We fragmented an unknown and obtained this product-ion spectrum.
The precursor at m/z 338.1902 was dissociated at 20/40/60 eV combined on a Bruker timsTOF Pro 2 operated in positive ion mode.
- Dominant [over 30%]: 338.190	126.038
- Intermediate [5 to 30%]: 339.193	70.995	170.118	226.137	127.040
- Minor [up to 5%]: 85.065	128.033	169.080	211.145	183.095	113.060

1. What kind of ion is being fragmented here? [M+H]+
2. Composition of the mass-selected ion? C17H28N3O2S+
3. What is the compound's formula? C17H27N3O2S
4. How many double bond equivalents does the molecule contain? 6
5. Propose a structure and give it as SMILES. CCc1nc(CN2CCCN(C(=O)C3CCOCC3)CC2)cs1
6. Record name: 1-[(2-ethyl-1,3-thiazol-4-yl)methyl]-4-(oxane-4-carbonyl)-1,4-diazepane
